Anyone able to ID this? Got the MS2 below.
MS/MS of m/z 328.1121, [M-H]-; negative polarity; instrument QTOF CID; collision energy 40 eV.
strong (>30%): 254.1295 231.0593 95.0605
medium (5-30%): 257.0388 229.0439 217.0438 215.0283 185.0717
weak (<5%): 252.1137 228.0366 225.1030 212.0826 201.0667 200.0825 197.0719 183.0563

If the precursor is [M-H]-, then M = 328.1121 + 1.0073 = 329.1194 Da.
formula_candidates=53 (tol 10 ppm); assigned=C17H19N3O2S; error=-1.3 ppm; rdbe=10
Proposed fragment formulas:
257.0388 C13H9N2O2S-, loss of C4H9N
231.0593 C12H11N2OS-, loss of C5H7NO
229.0439 C12H9N2OS-, loss of C5H9NO
217.0438 C11H9N2OS-, loss of C6H9NO
215.0283 C11H7N2OS-, loss of C6H11NO
185.0717 C11H9N2O-, loss of C6H9NOS
Q: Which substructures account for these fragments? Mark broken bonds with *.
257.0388 *C(=O)CSc1nc(=O)c(C)c(-c2ccccc2)[nH]1
231.0593 *CSc1nc(=O)c(C)c(-c2ccccc2)[nH]1
229.0439 *CSc1nc(=O)c(C)c(-c2ccccc2)[nH]1
217.0438 *Sc1nc(=O)c(C)c(-c2ccccc2)[nH]1
Identified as N-(cyclopropylmethyl)-2-[(5-methyl-4-oxo-6-phenyl-1,4-dihydropyrimidin-2-yl)sulfanyl]acetamide (C17H19N3O2S); SMILES: c1(=O)nc(SCC(=O)NCC2CC2)[nH]c(-c2ccccc2)c1C
